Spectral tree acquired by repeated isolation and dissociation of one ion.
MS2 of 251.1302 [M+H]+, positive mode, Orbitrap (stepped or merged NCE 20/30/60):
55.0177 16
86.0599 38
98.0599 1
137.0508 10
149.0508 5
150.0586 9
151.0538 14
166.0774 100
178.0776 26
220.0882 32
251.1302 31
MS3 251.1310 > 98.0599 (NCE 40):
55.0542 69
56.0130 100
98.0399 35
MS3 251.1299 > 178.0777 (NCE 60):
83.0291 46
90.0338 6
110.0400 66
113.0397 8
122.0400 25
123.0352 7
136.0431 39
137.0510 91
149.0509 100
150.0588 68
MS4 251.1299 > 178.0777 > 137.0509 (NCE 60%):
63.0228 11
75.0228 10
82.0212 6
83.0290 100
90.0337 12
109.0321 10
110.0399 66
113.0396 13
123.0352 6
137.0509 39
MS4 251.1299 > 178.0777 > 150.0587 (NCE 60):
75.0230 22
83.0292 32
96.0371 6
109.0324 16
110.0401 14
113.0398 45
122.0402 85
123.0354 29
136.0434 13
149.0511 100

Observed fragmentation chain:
C12H16FN4O+ -(C3H7NO)-> C9H9FN3+ -(C2H3N)-> C7H6FN2+
C12H16FN4O+ -(C3H7NO)-> C9H9FN3+ -(CH2N)-> C8H7FN2+
{"formula": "C12H15FN4O", "name": "3-[(6-fluoro-1-methyl-1H-1,3-benzodiazol-2-yl)amino]-N-methylpropanamide", "smiles": "CNC(=O)CCNc1nc2ccc(F)cc2n1C"}
